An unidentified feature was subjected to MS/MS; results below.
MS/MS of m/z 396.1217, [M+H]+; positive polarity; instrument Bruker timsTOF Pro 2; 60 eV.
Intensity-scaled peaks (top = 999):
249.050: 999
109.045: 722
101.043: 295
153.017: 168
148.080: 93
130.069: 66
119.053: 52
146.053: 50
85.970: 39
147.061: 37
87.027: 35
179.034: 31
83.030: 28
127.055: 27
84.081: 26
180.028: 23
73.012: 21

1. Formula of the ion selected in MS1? C18H23FN3O2S2+
2. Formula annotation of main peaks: 249.050 C12H10FN2OS+; 148.080 C6H14NOS+; 130.069 C6H12NS+; 119.053 C5H11OS+; 109.045 C7H6F+; 101.043 C5H9S+; 87.027 C4H7S+
3. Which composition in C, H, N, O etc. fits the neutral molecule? C18H22FN3O2S2
4. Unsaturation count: 9
5. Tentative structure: Cc1nc(NC(=O)N2CCS(=O)CC(C)C2)sc1Cc1ccccc1F
